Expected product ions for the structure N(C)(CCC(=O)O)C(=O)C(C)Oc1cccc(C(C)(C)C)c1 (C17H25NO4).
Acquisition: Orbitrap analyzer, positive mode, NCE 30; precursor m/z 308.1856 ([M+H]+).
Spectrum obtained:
177.1275 / 100 (C12H17O+); 104.0703 / 27 (C4H10NO2+); 44.0493 / 18 (C2H6N+); 57.0696 / 17 (C4H9+); 140.0704 / 13 (C7H10NO2+); 98.0597 / 12 (C5H8NO+); 130.0860 / 11 (C6H12NO2+); 192.1020 / 5 (C11H14NO2+); 102.0547 / 4 (C4H8NO2+); 159.0890 / 3 (C7H13NO3+); 158.0811 / 3 (C7H12NO3+); 70.0648 / 3 (C4H8N+); 141.0781 / 3 (C7H11NO2+); 69.0332 / 2 (C4H5O+)
